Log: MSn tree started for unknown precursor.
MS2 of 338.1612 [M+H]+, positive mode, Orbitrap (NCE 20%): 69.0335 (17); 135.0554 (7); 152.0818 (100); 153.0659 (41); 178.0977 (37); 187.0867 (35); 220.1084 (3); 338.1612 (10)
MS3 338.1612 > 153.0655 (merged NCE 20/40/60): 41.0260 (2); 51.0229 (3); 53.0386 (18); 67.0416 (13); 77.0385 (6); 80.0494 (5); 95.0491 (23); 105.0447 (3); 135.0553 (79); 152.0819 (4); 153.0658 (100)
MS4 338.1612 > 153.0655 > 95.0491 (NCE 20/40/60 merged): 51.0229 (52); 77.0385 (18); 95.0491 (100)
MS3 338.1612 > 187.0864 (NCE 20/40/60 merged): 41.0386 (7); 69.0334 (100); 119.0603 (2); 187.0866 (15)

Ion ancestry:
C18H20N5O2+ -(C7H9N3O)-> C11H11N2O+
{"formula": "C18H19N5O2", "smiles": "c1(-c2noc(CC(C)NC(=O)c3n[nH]c4c3CCC4)n2)ccccc1"}
